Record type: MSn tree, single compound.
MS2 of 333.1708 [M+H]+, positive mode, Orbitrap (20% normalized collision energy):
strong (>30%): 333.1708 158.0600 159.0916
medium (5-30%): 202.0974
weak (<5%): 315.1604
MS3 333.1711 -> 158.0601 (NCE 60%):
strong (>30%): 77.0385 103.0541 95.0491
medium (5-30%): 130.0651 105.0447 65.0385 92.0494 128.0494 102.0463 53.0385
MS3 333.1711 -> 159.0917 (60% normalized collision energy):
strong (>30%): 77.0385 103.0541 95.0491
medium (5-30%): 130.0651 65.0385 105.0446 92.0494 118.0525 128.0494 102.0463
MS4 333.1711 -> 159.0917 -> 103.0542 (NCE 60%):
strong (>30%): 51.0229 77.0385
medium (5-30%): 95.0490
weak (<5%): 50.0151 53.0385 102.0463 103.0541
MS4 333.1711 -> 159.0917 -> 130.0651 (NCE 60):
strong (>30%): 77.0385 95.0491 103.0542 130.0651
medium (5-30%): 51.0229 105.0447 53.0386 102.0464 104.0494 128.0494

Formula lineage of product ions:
C20H21N4O+ -(C10H13N3)-> C10H8NO+
C20H21N4O+ -(C10H10N2O)-> C10H11N2+ -(C2H4N2)-> C8H7+
C20H21N4O+ -(C10H10N2O)-> C10H11N2+ -(CH3N)-> C9H8N+
Best-fit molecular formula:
C20H20N4O
Which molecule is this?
1-methyl-N-[2-(1-methyl-1H-benzimidazol-2-yl)ethyl]-1H-indole-3-carboxamide
Output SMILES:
c1cccc2nc(CCNC(=O)c3cn(C)c4ccccc34)n(C)c12
